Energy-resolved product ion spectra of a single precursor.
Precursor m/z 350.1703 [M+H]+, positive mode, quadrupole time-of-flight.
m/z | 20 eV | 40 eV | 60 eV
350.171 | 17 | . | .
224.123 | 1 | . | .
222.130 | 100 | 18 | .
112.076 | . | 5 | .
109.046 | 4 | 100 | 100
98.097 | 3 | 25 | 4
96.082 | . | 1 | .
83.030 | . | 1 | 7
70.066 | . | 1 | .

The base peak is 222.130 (C13H17FNO+) when the collision energy is low and 109.046 (C7H6F+) when it is high.
{"formula": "C18H24FN3OS", "smiles": "CC(C)c1nnc(CN2CCC(OCc3ccccc3F)CC2)s1", "name": "4-[(2-fluorophenyl)methoxy]-1-{[5-(propan-2-yl)-1,3,4-thiadiazol-2-yl]methyl}piperidine"}
